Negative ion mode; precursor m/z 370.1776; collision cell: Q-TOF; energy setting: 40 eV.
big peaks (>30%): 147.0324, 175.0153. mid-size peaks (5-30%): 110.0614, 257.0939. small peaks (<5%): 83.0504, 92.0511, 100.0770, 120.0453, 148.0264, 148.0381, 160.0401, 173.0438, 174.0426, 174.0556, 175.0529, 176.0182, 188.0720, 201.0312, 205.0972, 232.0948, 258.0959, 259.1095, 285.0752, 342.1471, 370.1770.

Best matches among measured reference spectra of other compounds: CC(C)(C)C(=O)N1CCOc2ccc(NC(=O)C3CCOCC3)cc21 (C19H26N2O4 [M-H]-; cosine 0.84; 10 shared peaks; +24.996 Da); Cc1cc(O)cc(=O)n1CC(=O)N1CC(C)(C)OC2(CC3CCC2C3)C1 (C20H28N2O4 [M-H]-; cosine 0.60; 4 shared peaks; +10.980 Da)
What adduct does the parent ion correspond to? [M-H]-
Which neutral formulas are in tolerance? C20H25N3O4 (+1.0 ppm), C21H21N7 (-2.6 ppm), C17H29ClF3NO2 (+2.7 ppm), C12H29N5O6S (+2.8 ppm); 61 CHNOPSFCl formulas within 10 ppm
Deduce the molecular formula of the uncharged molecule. C20H25N3O4
Index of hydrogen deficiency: 10
Which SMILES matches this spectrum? Cc1noc(C)c1CC(=O)Nc1ccc2c(c1)N(C(=O)C(C)(C)C)CCO2
Putative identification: 2-(3,5-dimethyl-1,2-oxazol-4-yl)-N-[4-(2,2-dimethylpropanoyl)-3,4-dihydro-2H-1,4-benzoxazin-6-yl]acetamide
